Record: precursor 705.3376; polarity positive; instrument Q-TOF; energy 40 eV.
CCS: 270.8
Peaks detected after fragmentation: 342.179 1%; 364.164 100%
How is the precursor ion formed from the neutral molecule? [2M+Na]+
Composition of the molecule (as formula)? C19H23N3O3
